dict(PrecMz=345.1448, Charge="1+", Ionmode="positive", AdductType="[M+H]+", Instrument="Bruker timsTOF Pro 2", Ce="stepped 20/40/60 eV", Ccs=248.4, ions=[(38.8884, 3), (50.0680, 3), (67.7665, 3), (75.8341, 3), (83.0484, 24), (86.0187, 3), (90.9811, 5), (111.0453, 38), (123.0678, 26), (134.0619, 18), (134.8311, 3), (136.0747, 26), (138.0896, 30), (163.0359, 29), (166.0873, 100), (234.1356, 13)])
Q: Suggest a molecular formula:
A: C18H20N2O5
Q: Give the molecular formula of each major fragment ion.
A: 166.0873 C9H12NO2+; 138.0896 C8H12NO+; 136.0747 C8H10NO+; 123.0678 C7H9NO+; 111.0453 C6H7O2+; 83.0484 C5H7O+
Q: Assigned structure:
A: Cc1cc(C2(NC(=O)c3cccc(CC(=O)O)c3)CCOCC2)on1
